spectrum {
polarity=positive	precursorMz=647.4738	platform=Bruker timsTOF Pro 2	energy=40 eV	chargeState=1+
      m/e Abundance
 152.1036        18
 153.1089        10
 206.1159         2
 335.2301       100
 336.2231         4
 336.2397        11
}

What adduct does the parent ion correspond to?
[2M+Na]+
Molecule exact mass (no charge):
312.2413
Q: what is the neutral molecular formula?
C17H32N2O3
Unsaturation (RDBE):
3
Proposed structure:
CCC1(CO)CCCN1C(=O)NC1CCC(OC(C)C)CC1
